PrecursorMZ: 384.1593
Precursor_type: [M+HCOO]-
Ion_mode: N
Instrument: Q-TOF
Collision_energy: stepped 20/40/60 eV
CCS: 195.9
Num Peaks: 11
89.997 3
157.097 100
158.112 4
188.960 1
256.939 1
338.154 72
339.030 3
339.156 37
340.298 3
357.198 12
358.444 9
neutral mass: 339.1617
precursor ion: C17H26N3O5S-
fragments: 338.154 C16H24N3O3S-, 157.097 C7H13N2O2-
neutral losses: CH2O2 (formic acid from the adduct) to 338.154
formula: C16H25N3O3S
rdbe: 6
groups: amide, methoxy, urea, piperazine, thiophene
smiles: O(C)CC(=O)N1CCN(C(=O)NC(C)c2cc(C)sc2C)CC1
